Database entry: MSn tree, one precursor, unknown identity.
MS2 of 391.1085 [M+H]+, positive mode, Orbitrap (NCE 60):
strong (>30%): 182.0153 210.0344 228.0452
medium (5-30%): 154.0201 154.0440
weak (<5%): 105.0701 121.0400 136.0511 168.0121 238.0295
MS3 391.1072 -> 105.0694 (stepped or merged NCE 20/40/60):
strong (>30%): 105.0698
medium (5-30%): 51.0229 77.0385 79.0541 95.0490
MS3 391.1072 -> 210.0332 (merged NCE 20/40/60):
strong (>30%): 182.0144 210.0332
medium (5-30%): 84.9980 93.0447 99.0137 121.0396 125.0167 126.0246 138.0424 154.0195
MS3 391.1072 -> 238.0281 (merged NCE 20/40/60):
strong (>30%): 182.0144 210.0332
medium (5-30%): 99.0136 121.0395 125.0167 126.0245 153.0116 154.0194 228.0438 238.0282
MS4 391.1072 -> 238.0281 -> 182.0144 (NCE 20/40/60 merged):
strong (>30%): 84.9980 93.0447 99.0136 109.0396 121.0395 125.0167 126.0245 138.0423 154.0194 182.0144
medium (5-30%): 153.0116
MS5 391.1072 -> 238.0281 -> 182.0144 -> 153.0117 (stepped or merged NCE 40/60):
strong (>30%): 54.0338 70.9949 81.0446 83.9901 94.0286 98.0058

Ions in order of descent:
C17H19N4O5S+ -(C9H11NO3)-> C8H8N3O2S+
C17H19N4O5S+ -(C8H11NO2)-> C9H8N3O3S+ -(C2H2NO)-> C7H6N2O2S+ -(CHO)-> C6H5N2OS+
Question: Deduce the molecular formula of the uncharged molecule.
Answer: C17H18N4O5S
Question: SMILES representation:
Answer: COc1ccc(NC(=O)Cn2ncc3c(c2=O)N(C)C(=O)CS3)c(OC)c1
